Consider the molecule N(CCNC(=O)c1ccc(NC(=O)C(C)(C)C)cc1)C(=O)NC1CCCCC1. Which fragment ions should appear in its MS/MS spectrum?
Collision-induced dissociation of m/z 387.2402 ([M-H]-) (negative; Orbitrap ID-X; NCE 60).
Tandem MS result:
# mz  height
176.1066  100
262.1540  90
245.1280  30
215.1177  24
41.9979  17
